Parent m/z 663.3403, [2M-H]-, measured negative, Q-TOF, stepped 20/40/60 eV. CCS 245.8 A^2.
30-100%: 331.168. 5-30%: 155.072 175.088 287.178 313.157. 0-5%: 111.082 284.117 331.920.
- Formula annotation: C18H24N2O4
- Assigned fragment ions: 331.168 C18H23N2O4-; 175.088 C10H11N2O-; 155.072 C8H11O3-
- Proposed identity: 2,2-diethyl-3-{[3-(2-oxopyrrolidin-1-yl)phenyl]carbamoyl}propanoic acid
- Any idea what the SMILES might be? CCC(CC)(CC(=O)Nc1cccc(N2CCCC2=O)c1)C(=O)O
